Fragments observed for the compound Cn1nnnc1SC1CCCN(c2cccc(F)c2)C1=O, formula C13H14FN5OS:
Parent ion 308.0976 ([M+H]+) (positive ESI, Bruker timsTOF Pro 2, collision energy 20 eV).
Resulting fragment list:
```text
224.0548 / 100 <C11H11FNOS+>
196.0596 / 98 <C10H11FNS+>
124.0563 / 26 <C7H7FN+>
308.0980 / 23 <C13H15FN5OS+>
162.0717 / 17 <C10H9FN+>
226.0528 / 7
198.0565 / 6 <C7H10N4OS+>
112.0561 / 5 <C6H7FN+>
190.0663 / 4 <C11H9FNO+>
150.0718 / 3 <C9H9FN+>
85.0109 / 3 <C4H5S+>
87.0270 / 3 <C4H7S+>
```
